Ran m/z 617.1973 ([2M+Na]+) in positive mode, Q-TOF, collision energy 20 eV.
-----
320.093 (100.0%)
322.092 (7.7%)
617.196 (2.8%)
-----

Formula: C14H19NO4S
